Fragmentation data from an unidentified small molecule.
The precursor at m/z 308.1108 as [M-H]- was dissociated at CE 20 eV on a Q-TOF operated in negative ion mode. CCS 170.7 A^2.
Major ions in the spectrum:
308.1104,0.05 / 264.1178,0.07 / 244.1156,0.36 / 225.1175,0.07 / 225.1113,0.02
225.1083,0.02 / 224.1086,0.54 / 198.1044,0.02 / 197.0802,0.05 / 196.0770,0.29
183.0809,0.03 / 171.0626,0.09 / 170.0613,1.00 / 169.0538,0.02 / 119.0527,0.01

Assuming [M-H]-, what neutral mass results? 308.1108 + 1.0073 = 309.1181 Da.
Of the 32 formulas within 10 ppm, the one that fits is C16H17F2NO3 (+1.4 ppm, RDBE 8).
Given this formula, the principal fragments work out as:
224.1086 C15H14NO-, loss of CH2F2O2
196.0770 C13H10NO-, loss of C3H6F2O2
170.0613 C11H8NO-, loss of C5H8F2O2
Final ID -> O=C(O)c1oc2ccccc2c1CN(CC(F)F)C1CCC1 | C16H17F2NO3
